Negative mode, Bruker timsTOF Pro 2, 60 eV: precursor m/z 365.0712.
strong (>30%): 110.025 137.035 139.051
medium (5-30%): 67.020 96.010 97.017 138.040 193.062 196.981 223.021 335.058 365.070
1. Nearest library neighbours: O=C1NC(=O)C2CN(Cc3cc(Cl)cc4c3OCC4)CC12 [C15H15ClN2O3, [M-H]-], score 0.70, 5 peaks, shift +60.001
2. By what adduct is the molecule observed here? [M-H]-
3. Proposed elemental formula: C17H16ClFN2O4
4. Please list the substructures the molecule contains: amide; imide; benzene ring; pyrrolidine; aryl fluoride; aryl chloride
5. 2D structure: O=C1NC(=O)C2CN(C(=O)C3CCOC3c3ccc(Cl)c(F)c3)CC12
